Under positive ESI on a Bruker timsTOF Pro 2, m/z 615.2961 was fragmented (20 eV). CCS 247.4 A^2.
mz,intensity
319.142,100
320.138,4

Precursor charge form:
[2M+Na]+
Exact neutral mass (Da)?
296.1525
Formula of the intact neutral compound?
C18H20N2O2
